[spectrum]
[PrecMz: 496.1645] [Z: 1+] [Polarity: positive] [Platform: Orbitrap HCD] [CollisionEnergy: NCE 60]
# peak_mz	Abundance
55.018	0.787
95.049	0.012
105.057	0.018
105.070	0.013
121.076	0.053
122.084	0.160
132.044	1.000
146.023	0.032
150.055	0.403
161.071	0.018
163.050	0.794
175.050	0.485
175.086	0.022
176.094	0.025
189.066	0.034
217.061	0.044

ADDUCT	[M+NH4]+
FRAGMENTS	163.050 C8H7N2O2+, 132.044 C8H6NO+, 55.018 C3H3O+
FORMULA	C24H22N4O5S
RDBE	16
GROUPS	amide, aniline nitrogen, sulfonamide, benzene ring, pyrimidine
SMILES	Cc1ccc(NC(=O)CCn2c(=O)[nH]c(=O)c3ccccc32)cc1NS(=O)(=O)c1ccccc1
